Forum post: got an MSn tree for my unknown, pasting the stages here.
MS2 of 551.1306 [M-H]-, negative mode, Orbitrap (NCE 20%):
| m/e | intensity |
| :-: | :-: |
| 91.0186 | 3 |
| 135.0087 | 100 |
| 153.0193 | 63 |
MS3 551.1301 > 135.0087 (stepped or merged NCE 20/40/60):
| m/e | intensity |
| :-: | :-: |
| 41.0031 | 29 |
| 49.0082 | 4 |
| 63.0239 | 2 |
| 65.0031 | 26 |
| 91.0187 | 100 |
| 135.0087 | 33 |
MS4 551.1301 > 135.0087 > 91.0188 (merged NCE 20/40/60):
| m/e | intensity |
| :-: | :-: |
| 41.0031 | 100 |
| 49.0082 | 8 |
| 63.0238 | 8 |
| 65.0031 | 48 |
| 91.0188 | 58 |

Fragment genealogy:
C28H22ClF2N4O4- -(C21H19ClF2N4O)-> C7H3O3- -(CO2)-> C6H3O-
FORMULA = C28H23ClF2N4O4
CLASS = Benzene and substituted derivatives / Anilides
SMILES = Cc1cnc(Cl)nc1-c1ccc(N(Cc2ccc(CNC(=O)C(F)F)cc2)C(=O)c2ccc(O)cc2O)cc1
